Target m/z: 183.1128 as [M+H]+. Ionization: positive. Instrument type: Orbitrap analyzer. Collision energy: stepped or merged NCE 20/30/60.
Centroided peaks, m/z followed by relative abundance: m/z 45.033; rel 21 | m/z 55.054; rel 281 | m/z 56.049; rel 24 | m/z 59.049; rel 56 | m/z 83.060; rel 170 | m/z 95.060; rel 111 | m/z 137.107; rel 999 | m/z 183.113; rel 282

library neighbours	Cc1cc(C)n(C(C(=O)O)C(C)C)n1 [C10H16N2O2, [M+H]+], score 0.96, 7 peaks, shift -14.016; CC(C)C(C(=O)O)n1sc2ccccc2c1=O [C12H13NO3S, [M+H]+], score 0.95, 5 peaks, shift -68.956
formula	C9H14N2O2
precursor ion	C9H15N2O2+
fragments	137.107 C8H13N2+, 95.060 C5H7N2+, 83.060 C4H7N2+, 59.049 C3H7O+, 55.054 C4H7+
neutral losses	CH2O2 (formic acid (or H2O + CO)) to 137.107
groups	carboxylic acid; pyrazole
smiles	Cc1cnn(C(C(=O)O)C(C)C)c1
